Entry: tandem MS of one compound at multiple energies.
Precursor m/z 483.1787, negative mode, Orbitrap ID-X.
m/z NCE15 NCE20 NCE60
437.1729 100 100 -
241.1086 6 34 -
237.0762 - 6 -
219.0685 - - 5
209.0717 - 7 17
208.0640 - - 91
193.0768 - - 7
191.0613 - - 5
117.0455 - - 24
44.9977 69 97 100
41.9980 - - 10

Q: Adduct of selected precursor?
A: [M+HCOO]-
Q: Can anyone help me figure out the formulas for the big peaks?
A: 437.1729 C25H21N6O2-
Q: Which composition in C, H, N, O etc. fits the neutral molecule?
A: C25H22N6O2
Q: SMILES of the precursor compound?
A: COc1ccccc1-n1nnc(C(=O)NCCc2c[nH]c3ccccc23)c1-c1ccccn1
